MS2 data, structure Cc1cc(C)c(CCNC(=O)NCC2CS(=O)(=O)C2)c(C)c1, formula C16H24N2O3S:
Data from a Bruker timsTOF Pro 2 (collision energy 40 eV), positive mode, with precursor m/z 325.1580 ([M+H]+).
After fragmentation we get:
strong (>30%): 147.117 [C11H15+]
medium (5-30%): 105.071 [C8H9+] 119.017 [C4H7O2S+] 119.086 [C9H11+] 136.043 [C4H10NO2S+] 145.102 [C11H13+]
weak (<5%): 91.055 [C7H7+] 131.086 [C10H11+] 132.093 [C10H12+]
CCS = 172.3
